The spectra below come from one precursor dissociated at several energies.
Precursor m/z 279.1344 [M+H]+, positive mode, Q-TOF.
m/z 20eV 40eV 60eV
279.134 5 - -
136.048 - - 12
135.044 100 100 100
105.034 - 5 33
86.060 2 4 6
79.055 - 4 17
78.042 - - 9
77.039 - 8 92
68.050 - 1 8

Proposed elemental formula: C14H18N2O4
Report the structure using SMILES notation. O1COc2ccc(CN(C)C(=O)C3CC(O)CN3)cc21
